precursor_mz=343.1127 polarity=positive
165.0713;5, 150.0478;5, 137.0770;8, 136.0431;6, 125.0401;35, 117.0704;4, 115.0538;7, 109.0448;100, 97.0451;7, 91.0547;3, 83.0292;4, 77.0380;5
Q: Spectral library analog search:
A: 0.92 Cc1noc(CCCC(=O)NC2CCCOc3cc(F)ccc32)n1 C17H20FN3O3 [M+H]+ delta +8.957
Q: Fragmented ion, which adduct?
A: [M+H]+
Q: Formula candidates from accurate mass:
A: C15H25ClF2S2 (0.0 ppm), C15H19FN2O4S (+1.4 ppm), C20H19ClO3 (+9.2 ppm); 88 CHNOPSFCl formulas within 10 ppm
Q: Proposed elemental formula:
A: C15H19FN2O4S
Q: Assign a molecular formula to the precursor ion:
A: C15H20FN2O4S+
Q: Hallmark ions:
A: 109.0448 = fluorobenzyl; 91.0547 = benzyl/tropylium; 77.0380 = phenyl
Q: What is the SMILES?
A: O=S1(=O)CCC(NC(=O)NC2CCCOc3ccc(F)cc32)C1
Q: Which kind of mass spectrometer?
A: Bruker timsTOF Pro 2
Q: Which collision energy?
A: 60 eV
Q: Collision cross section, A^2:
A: 176.5
